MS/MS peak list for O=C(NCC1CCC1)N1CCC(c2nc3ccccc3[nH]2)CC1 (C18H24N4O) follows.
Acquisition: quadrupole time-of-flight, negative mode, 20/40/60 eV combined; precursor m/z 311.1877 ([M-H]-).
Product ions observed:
130.0533/4 <C8H6N2->,
143.0620/8 <C9H7N2->,
156.0695/3 <C10H8N2->,
169.0764/3 <C11H9N2->,
198.1035/7 <C12H12N3->,
200.1194/100 <C12H14N3->
CCS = 186.3
